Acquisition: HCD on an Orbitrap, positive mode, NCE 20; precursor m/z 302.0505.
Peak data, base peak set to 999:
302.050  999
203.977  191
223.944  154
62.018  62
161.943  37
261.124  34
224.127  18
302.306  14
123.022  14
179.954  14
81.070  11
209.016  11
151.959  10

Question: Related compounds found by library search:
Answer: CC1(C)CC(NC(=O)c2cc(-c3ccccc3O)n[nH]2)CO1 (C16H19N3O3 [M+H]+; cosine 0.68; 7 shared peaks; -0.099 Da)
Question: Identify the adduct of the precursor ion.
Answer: [M+H]+
Question: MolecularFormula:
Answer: C11H16BrN3O2
Question: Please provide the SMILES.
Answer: OC1CCC(Nc2cnn(C)c(=O)c2Br)CC1
